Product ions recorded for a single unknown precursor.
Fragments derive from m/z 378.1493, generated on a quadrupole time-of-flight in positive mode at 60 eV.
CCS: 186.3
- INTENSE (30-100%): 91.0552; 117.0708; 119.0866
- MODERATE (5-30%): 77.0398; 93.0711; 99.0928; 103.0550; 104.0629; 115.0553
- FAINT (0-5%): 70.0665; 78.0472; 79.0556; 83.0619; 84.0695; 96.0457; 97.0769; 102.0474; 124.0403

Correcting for [M+H]+, the parent compound comes out at 378.1493 - 1.0073 = 377.1420 Da.
Taking C18H23N3O4S from the 98 candidates at 10 ppm (+2.9 ppm error, RDBE 9).
Formulas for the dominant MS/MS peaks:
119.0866 C9H11+, loss of C9H13N3O4S
117.0708 C9H9+, loss of C9H15N3O4S
115.0553 C9H7+, loss of C9H17N3O4S
104.0629 C8H8+, loss of C10H16N3O4S
103.0550 C8H7+, loss of C10H17N3O4S
99.0928 C5H11N2+, loss of C13H13NO4S
91.0552 C7H7+, loss of C11H17N3O4S; benzyl/tropylium
Structure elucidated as Cc1ccc(CCN2CCN(S(=O)(=O)c3ccc(C(N)=O)o3)CC2)cc1; its formula is C18H23N3O4S.
